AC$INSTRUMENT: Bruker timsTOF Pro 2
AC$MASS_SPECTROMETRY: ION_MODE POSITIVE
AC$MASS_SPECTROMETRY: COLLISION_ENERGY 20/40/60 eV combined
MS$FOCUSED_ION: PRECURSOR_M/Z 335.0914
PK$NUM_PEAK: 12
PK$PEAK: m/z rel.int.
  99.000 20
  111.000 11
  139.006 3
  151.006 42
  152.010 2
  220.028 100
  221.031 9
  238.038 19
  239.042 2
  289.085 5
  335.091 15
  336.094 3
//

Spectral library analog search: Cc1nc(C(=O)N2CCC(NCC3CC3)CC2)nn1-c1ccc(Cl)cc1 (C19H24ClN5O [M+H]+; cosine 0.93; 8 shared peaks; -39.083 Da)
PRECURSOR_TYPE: [M+H]+
Neutral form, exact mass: 334.0833
Possible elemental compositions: C15H15ClN4O3 (+2.6 ppm), C14H16F2O7 (-6.8 ppm), C16H18N2O2S2 (+9.4 ppm); 98 CHNOPSFCl formulas within 10 ppm
Formula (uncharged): C15H15ClN4O3
What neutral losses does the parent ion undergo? CH2O2 (formic acid (or H2O + CO)) to 289.085
List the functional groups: carboxylic acid, amide, benzene ring, aryl chloride
Connectivity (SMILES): Cc1nc(C(=O)N(CC(=O)O)C2CC2)nn1-c1ccc(Cl)cc1
